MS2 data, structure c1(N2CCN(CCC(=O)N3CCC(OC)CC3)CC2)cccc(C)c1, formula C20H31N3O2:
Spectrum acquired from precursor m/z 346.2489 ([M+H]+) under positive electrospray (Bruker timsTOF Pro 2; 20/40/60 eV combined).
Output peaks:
BEGIN PEAKS
| 70.066 | 21 | C4H8N+
| 91.055 | 10 | C7H7+
| 118.066 | 20 | C8H8N+
| 131.070 | 2 |
| 146.097 | 42 | C10H12N+
| 170.118 | 3 | C9H16NO2+
| 174.116 | 18 | C11H14N2+
| 189.139 | 88 | C12H17N2+
| 346.250 | 100 | C20H32N3O2+
END PEAKS
